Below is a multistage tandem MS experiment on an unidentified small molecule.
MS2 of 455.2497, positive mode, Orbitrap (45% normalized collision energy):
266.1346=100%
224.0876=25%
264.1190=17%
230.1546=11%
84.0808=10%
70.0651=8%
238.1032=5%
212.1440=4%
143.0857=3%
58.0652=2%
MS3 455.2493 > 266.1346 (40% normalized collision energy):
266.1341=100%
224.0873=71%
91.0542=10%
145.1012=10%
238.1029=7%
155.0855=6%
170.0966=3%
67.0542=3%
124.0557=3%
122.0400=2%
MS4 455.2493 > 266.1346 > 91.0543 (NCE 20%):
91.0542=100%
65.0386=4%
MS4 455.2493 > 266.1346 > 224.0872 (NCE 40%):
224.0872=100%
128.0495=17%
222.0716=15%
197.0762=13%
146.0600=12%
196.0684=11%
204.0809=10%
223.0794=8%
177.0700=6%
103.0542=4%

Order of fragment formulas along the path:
C30H32FN2O+ -(C12H15NO)-> C18H17FN+ -(C11H10FN)-> C7H7+
C30H32FN2O+ -(C12H15NO)-> C18H17FN+ -(C3H6)-> C15H11FN+
{"adduct": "[M+H]+", "formula": "C30H31FN2O", "class": "Substituted pyrroles", "name": "Siramesine", "smiles": "Fc1ccc(-n2cc(CCCCN3CCC4(CC3)OCc3ccccc34)c3ccccc32)cc1"}
